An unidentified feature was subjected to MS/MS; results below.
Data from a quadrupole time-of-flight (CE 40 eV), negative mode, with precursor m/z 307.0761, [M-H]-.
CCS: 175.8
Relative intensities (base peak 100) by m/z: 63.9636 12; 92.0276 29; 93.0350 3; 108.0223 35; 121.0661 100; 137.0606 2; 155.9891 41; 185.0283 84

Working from [M-H]-: M = 307.0761 + 1.0073 = 308.0834 Da.
Mass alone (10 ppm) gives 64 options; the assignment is C14H16N2O4S, error +1.0 ppm, RDBE 8.
Going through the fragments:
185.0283 C8H9O3S-, loss of C6H6N2O
121.0661 C8H9O-, loss of C6H6N2O3S
93.0350 C6H5O-, loss of C8H10N2O3S
92.0276 C6H4O-, loss of C8H11N2O3S
63.9636 O2S-, loss of C14H15N2O2
For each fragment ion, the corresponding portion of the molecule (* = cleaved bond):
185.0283 *S(=O)(=O)c1ccc(OCC)cc1
121.0661 *c1ccc(OCC)cc1
93.0350 *Oc1ccc(*)cc1
92.0276 *Oc1ccc(*)cc1
Everything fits CCOc1ccc(S(=O)(=O)Nc2nocc2C2CC2)cc1, a C14H16N2O4S molecule.
